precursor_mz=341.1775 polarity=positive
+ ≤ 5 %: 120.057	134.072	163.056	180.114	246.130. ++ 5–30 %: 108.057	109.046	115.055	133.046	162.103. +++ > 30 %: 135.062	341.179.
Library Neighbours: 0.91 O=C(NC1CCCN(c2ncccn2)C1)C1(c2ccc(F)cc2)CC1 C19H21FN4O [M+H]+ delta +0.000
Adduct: [M+H]+
Neutral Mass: 340.1699
Formula: C19H21FN4O
Smiles: O=C(NC1CCCN(c2cccnn2)C1)C1(c2ccccc2F)CC1
Name: 1-(2-fluorophenyl)-N-[1-(pyridazin-3-yl)piperidin-3-yl]cyclopropane-1-carboxamide
Instrument: Bruker timsTOF Pro 2
Collision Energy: stepped 20/40/60 eV
Ccs: 174.2
